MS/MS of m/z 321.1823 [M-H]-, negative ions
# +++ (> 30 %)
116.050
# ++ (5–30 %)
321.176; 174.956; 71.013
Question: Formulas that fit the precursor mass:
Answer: C17H32ClFS (-0.5 ppm), C17H26N2O4 (+1.0 ppm), C12H27ClN6O2 (+3.6 ppm); 12 CHNOPSFCl formulas within 5 ppm
Question: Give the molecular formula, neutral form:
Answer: C17H26N2O4
Question: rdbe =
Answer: 6
Question: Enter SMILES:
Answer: COCC(O)CN(CCO)CC(O)Cn1ccc2ccccc21
Question: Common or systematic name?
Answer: 1-[(2-HYDROXY-3-METHOXYPROPYL)(2-HYDROXYETHYL)AMINO]-3-(1H-INDOL-1-YL)PROPAN-2-OL
Question: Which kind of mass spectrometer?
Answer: Orbitrap ID-X
Question: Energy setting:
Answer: merged NCE 20/30/60
